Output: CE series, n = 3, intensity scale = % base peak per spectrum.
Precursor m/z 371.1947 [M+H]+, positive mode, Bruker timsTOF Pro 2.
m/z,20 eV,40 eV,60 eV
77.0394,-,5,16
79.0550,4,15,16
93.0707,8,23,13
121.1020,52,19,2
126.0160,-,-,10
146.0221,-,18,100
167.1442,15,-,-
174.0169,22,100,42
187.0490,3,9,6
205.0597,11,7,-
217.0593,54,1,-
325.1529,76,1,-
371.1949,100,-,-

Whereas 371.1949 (C19H26F3N2O2+) is the most intense fragment under gentle conditions, 146.0221 (C6H3F3N+) prevails under harsh ones.
Fragments	325.1529 C17H20F3N2O+, 217.0593 C9H8F3N2O+, 205.0597 C8H8F3N2O+, 174.0169 C7H3F3NO+, 167.1442 C11H19O+, 146.0221 C6H3F3N+
Formula	C19H25F3N2O2
Smiles	CCOC1CC(N(C)C(=O)c2ccc(C(F)(F)F)nc2)C12CCCCC2
